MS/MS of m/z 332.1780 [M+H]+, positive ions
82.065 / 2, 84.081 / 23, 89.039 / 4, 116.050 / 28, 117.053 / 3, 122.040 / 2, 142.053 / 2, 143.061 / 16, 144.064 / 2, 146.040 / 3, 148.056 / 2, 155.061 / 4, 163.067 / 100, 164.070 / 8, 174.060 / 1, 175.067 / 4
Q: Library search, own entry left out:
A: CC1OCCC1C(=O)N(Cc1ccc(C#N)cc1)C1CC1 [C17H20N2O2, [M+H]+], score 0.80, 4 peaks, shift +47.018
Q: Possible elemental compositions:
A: C15H23F2N3O3 (-0.1 ppm), C18H22FN3O2 (+3.4 ppm), C13H28F2NO4P (-5.1 ppm), C23H22FN (-8.8 ppm); 36 CHNOPSFCl formulas within 10 ppm
Q: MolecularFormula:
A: C18H22FN3O2
Q: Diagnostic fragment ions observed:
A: 84.081 = tetrahydropyridinium (piperidine type)
Q: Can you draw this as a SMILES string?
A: COCCC(=O)N1CCC(Nc2ccnc3c(F)cccc23)CC1
Q: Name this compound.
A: 1-{4-[(8-fluoroquinolin-4-yl)amino]piperidin-1-yl}-3-methoxypropan-1-one
Q: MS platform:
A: Bruker timsTOF Pro 2
Q: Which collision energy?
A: 60 eV
